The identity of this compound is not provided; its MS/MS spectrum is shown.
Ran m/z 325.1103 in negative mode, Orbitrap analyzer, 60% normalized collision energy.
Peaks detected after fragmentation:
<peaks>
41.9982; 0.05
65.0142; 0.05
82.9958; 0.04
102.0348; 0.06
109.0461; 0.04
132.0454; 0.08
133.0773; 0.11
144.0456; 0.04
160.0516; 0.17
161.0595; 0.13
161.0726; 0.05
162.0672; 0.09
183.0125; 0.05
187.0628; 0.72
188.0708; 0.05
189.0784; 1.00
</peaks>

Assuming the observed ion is [M-H]-, M is 325.1103 + 1.0073 = 326.1176 Da.
30 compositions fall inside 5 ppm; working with C17H15FN4O2 (-1.0 ppm; RDBE 12).
Fragment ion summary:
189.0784 C9H9N4O-, loss of C8H5FO
187.0628 C9H7N4O-, loss of C8H7FO
162.0672 C8H8N3O-, loss of C9H6FNO
161.0595 C8H7N3O-, loss of C9H7FNO
160.0516 C8H6N3O-, loss of C9H8FNO
Final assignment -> 6-[2-(2-fluorophenyl)acetyl]-5,6,7,8-tetrahydropyrazolo[1,5-a]pyrido[3,4-d]pyrimidin-9(1H)-one, C17H15FN4O2, O=C(Cc1ccccc1F)N1CCc2c(nc3cc[nH]n3c2=O)C1
